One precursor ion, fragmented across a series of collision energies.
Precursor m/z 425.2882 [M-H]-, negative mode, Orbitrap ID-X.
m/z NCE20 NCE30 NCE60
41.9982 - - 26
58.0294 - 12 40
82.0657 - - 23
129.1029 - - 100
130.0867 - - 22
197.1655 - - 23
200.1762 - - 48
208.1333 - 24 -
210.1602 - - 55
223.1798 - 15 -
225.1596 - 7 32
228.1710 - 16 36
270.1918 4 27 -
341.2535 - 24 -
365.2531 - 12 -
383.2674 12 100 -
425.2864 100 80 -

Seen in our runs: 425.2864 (C20H37N6O4-) tops the low-energy scan, 129.1029 (C6H13N2O-) tops the high-energy scan.
{"fragments": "365.2531 C19H33N4O3-, 270.1918 C12H24N5O2-, 228.1710 C11H22N3O2-, 223.1798 C11H21N5-, 210.1602 C11H20N3O-, 208.1333 C12H18NO2-, 200.1762 C10H22N3O-, 197.1655 C11H21N2O-", "formula": "C20H38N6O4", "class": "Amino acids, peptides, and analogues", "name": "Leupeptin", "smiles": "CC(=O)NC(CC(C)C)C(=O)NC(CC(C)C)C(=O)NC(C=O)CCCN=C(N)N"}
